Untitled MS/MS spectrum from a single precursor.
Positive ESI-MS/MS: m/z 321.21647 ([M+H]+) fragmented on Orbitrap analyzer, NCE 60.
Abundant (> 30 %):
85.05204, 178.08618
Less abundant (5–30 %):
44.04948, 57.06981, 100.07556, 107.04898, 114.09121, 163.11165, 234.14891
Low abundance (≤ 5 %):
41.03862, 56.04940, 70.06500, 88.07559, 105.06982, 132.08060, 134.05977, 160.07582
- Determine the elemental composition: C18H28N2O3
- Which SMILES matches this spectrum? CC(C)(C)c1ccc(OCC(=O)NCCN2CCOCC2)cc1
